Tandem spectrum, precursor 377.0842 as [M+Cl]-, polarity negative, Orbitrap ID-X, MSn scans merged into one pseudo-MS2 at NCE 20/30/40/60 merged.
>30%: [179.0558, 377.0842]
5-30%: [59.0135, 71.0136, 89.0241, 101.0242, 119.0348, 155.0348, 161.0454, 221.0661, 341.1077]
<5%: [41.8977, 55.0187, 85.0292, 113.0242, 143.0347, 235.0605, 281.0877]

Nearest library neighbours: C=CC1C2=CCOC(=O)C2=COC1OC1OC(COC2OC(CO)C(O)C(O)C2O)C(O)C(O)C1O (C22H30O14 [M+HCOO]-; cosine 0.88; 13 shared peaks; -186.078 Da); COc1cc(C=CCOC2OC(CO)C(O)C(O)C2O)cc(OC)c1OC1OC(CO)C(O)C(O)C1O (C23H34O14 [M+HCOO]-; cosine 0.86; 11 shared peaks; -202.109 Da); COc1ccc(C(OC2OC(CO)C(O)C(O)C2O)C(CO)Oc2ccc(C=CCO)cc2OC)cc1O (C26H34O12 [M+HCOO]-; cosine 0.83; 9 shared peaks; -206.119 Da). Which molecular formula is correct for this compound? C12H22O11. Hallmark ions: 113.0242 = hexuronic-acid or hexose ring fragment; 59.0135 = acetate or sugar cross-ring ion. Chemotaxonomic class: Lipids and lipid-like molecules > Fatty Acyls > Fatty acyl glycosides. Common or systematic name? Melibiose, pure. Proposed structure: C(O)C1OC(OCC(O)C(O)C(O)C(O)C=O)C(O)C(O)C1O.
